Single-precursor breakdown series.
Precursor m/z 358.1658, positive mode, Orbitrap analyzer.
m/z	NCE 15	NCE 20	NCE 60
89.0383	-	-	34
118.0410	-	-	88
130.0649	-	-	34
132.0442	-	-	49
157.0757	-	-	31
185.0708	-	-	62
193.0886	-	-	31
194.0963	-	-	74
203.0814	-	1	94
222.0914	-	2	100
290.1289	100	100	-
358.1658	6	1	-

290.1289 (C18H16N3O+) is most intense at low collision energy but is overtaken by 222.0914 (C15H12NO+) at high collision energy.
ADDUCT	[M+H]+
FRAGMENTS	290.1289 C18H16N3O+; 222.0914 C15H12NO+; 194.0963 C14H12N+; 193.0886 C14H11N+; 185.0708 C11H9N2O+; 157.0757 C10H9N2+; 132.0442 C8H6NO+; 89.0383 C7H5+
FORMULA	C21H19N5O
SMILES	O=C(Nc1ccc(Cn2ccnc2)cc1)c1cccc(Cn2ccnc2)c1
